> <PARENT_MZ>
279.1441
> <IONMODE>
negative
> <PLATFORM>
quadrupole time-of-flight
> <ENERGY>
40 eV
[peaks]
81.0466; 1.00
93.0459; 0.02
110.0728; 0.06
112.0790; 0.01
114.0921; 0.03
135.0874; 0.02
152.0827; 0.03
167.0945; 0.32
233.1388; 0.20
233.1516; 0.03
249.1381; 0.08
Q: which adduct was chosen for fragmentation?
[M-H]-
Candidate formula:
C13H20N4O3
Putative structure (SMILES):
Cn1cncc1CNC(=O)CN1CCCCC(O)C1=O
